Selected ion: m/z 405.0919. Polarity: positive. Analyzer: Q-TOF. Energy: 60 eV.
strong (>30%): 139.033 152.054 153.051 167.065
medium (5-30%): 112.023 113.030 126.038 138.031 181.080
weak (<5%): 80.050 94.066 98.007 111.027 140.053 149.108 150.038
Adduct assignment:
[M+H]+
Monoisotopic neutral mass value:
404.0840
What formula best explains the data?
C17H19F3N2O2S2
Q: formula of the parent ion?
C17H20F3N2O2S2+
Fragmentation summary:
140.053 C7H10NS+, 113.030 C5H7NS+
Which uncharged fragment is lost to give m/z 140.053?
C10H10F3NO2S
Q: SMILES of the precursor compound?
n1c(C)sc2c1CCCC2N(C)S(=O)(=O)c1ccc(C(F)(F)F)c(C)c1
